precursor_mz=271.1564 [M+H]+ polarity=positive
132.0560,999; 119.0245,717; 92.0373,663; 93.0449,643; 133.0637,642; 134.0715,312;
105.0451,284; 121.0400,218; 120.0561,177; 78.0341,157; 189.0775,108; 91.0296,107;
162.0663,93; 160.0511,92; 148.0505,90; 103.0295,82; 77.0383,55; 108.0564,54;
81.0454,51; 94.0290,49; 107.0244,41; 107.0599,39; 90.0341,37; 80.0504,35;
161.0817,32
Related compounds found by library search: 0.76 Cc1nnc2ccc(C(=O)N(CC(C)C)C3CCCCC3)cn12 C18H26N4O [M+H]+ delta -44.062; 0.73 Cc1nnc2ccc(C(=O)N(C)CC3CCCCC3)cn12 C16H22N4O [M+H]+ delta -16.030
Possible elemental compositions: C7H20ClFN8 (+2.9 ppm), C15H18N4O (+3.9 ppm), C12H22N4OS (-8.5 ppm), C10H18F4N4 (+8.8 ppm), C14H22O5 (+8.9 ppm); 16 CHNOPSFCl formulas within 10 ppm
Chemical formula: C15H18N4O
What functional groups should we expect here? amide, pyridine
Please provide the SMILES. Cc1nnc2ccc(C(=O)N3CC4(CCCC4)C3)cn12
Instrument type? Bruker timsTOF Pro 2
Energy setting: 60 eV
Collision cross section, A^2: 170.8
